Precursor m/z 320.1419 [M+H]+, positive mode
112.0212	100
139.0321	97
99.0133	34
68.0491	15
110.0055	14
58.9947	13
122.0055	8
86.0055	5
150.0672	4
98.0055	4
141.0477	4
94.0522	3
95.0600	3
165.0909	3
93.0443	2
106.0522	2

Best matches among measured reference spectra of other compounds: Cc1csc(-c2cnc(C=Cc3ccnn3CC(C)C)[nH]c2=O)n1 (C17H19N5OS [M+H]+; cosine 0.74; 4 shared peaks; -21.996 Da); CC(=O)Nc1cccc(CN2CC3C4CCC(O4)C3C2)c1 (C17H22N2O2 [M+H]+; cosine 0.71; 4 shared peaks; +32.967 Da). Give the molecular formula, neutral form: C16H21N3O2S. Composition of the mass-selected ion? C16H22N3O2S+. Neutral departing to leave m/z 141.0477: C10H13NO2. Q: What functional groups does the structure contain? methoxy; secondary amine; thioether; benzene ring; pyrimidine. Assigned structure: COc1ccc(CCNCc2cnc(SC)nc2)cc1OC. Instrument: Orbitrap ID-X. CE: NCE 60%.
